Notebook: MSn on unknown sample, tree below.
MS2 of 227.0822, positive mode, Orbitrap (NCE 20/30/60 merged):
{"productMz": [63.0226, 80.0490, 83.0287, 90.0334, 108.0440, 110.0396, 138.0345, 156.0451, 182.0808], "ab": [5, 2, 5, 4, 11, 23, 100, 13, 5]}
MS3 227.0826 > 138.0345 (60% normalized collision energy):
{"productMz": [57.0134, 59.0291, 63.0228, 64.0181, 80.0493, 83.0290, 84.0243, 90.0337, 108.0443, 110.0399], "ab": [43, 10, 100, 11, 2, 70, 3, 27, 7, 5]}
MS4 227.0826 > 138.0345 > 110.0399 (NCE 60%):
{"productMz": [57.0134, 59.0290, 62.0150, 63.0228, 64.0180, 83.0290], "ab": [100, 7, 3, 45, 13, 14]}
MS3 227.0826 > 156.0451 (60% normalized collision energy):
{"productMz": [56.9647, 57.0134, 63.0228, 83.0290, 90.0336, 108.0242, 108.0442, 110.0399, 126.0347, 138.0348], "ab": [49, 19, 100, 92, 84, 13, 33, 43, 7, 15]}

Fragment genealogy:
C10H12FN2O3+ -(C3H7NO2)-> C7H5FNO+ -(CO)-> C6H5FN+
C10H12FN2O3+ -(C3H5NO)-> C7H7FNO2+
Identify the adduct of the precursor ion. [M+H]+. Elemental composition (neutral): C10H11FN2O3. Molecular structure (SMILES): CCNC(=O)Nc1cccc(F)c1C(=O)O.
